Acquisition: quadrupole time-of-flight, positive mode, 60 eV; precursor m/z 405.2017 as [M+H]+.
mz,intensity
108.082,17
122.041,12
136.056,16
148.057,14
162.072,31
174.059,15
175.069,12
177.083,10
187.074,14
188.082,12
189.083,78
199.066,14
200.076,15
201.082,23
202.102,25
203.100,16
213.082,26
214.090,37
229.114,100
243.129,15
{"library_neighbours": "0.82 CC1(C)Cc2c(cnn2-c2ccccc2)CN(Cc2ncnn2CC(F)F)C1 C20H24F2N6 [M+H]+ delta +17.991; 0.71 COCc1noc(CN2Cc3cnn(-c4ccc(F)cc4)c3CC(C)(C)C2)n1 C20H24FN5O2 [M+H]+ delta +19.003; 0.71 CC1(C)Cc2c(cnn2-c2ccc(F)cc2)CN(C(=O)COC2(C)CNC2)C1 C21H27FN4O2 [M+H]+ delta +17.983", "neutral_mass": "404.1936", "formula": "C20H23F3N6", "fragments": "229.114 C14H14FN2+, 213.082 C13H10FN2+, 202.102 C13H13FN+, 201.082 C12H10FN2+, 189.083 C11H10FN2+", "groups": "tertiary amine; benzene ring; pyrazole; aryl fluoride", "smiles": "N1(Cc2ncnn2CC(F)F)Cc2cnn(-c3ccccc3F)c2CC(C)(C)C1"}
